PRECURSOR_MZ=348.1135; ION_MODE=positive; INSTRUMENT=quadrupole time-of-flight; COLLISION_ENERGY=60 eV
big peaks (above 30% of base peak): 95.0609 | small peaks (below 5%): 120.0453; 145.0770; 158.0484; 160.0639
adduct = [M+H]+
neutral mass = 347.1052
candidate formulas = C15H17N5O3S (+2.9 ppm), C14H19ClF5NO (-3.8 ppm), C13H19FN3O5P (+4.6 ppm), C18H13F4N3 (+4.8 ppm), C13H22ClF3NO2P (+9.6 ppm); 82 CHNOPSFCl formulas within 10 ppm
formula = C15H17N5O3S
precursor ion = C15H18N5O3S+
fragments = 145.0770 C9H9N2+; 95.0609 C5H7N2+
groups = methoxy, sulfonamide, benzene ring, imidazole, pyrazole
smiles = COc1ccccc1-n1cc(S(=O)(=O)NC(C)c2ncc[nH]2)cn1
